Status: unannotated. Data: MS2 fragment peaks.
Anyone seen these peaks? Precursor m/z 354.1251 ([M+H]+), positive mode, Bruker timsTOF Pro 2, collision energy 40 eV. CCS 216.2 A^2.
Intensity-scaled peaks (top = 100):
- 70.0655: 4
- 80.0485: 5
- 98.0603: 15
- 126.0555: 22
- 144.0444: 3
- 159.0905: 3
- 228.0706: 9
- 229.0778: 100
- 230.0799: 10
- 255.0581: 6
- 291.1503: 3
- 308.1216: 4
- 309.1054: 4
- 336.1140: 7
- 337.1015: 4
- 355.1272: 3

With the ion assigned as [M+H]+, the free molecule has mass 354.1251 - 1.0073 = 353.1178.
Formula: C19H16FN3O3, +0.7 ppm, RDBE 13 (one of 82 candidates at 10 ppm).
The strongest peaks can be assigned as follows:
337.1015 C19H14FN2O3+, loss of ammonia (H3N)
336.1140 C19H15FN3O2+, loss of water (H2O)
309.1054 C18H14FN2O2+, loss of formamide (or NH3 + CO) (CH3NO)
255.0581 C14H8FN2O2+, loss of C5H9NO
229.0778 C13H10FN2O+, loss of C6H7NO2
228.0706 C13H9FN2O+, loss of C6H8NO2
126.0555 C6H8NO2+, loss of C13H9FN2O
98.0603 C5H8NO+, loss of C14H9FN2O2
80.0485 C5H6N+, loss of C14H11FN2O3
Fragment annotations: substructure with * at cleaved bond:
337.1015 *CCC(CC(*)=O)C(=O)Nc1ccc2nc(-c3ccc(F)cc3)oc2c1
309.1054 *CCC(C*)C(=O)Nc1ccc2nc(-c3ccc(F)cc3)oc2c1
255.0581 *C(=O)Nc1ccc2nc(-c3ccc(F)cc3)oc2c1
229.0778 *Nc1ccc2nc(-c3ccc(F)cc3)oc2c1
The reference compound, O=C1CC(C(=O)Nc2ccc3nc(-c4ccc(F)cc4)oc3c2)CCN1, has the formula C19H16FN3O3.
